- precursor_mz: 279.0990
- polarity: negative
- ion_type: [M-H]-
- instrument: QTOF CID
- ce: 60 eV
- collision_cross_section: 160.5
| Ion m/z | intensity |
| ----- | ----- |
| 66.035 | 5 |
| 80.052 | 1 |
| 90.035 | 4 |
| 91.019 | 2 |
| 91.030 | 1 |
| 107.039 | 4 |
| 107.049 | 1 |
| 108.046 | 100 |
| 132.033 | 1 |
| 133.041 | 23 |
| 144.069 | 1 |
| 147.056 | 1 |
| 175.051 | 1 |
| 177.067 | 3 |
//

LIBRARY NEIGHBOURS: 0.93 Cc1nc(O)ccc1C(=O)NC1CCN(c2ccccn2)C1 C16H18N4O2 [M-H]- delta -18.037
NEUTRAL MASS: 280.1059
FORMULA: C13H16N2O5
FRAGMENTS: 177.067 C9H9N2O2-; 133.041 C7H5N2O-; 108.046 C6H6NO-; 107.039 C6H5NO-; 90.035 C6H4N-; 66.035 C4H4N-
SMILES: c1cc(C)[nH]c(=O)c1C(=O)N1CCOCC1CC(=O)O
